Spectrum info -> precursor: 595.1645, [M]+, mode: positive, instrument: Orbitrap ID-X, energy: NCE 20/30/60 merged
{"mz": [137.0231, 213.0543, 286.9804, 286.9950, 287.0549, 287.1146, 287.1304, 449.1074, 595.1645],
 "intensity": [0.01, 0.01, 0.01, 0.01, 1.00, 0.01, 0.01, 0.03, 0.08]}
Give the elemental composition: C27H31O15+. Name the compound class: Phenylpropanoids and polyketides / Flavonoids. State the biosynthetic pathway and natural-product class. Shikimates and Phenylpropanoids > Flavonoids > Anthocyanidins. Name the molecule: Cyanidin 3-O-rutinoside. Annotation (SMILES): CC1OC(OCC2OC(Oc3cc4c(O)cc(O)cc4[o+]c3-c3ccc(O)c(O)c3)C(O)C(O)C2O)C(O)C(O)C1O. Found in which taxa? Prunus avium, Rubus idaeus, Ribes nigrum, Punica granatum, among others.
